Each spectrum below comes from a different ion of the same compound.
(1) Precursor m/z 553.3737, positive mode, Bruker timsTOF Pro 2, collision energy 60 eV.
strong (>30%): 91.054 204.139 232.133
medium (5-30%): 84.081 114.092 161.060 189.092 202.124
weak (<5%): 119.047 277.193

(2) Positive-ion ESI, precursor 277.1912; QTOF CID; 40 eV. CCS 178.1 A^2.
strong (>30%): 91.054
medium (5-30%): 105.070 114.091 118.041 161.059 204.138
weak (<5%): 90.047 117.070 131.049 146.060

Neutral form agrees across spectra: 276.1832 from 553.3737 as [2M+H]+; 276.1839 from 277.1912 as [M+H]+.
formula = C16H24N2O2
fragments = from the [2M+H]+ precursor, 232.133 C14H18NO2+, 204.139 C13H18NO+, 161.060 C10H9O2+, 114.092 C6H12NO+, 91.054 C7H7+
smiles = CC1COCCN(C(=O)c2ccc(CN(C)C)cc2)C1
name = dimethyl({[4-(6-methyl-1,4-oxazepane-4-carbonyl)phenyl]methyl})amine
